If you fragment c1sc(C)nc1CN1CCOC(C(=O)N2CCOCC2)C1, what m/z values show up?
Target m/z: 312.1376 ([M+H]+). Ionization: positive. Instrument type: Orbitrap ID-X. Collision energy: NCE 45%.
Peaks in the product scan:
70.995 14
112.021 100 C5H6NS+
114.055 3 C5H8NO2+
130.032 8
169.043 3 C7H9N2OS+
197.074 12 C9H13N2OS+
312.138 7 C14H22N3O3S+
